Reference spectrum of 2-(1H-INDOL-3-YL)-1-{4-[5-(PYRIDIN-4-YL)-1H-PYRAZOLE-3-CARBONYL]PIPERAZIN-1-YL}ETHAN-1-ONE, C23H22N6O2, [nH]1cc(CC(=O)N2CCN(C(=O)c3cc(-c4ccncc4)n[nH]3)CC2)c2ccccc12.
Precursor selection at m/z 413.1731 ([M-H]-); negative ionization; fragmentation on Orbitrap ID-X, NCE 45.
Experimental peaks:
"256.119","100.0" C13H14N5O-; "144.056","39.8" C8H6N3-; "66.034","23.5" C4H4N-; "41.998","21.2" CNO-; "170.072","15.5"; "199.087","10.4" C12H11N2O-; "213.077","10.3" C11H9N4O-; "242.093","8.6" C13H12N3O2-; "413.172","3.3" C23H21N6O2-; "242.129","2.6" C14H16N3O-
